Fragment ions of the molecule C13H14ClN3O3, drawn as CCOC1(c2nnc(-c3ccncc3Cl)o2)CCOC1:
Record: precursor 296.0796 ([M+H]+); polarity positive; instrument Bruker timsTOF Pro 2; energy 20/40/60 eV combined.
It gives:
76.019 4
87.045 5
91.030 10
91.042 50
99.000 2
99.995 2
113.003 3
119.025 17
126.011 18
139.006 5
154.043 2
155.001 33
182.012 63
239.035 5
296.080 100
Ion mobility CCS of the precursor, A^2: 173.1
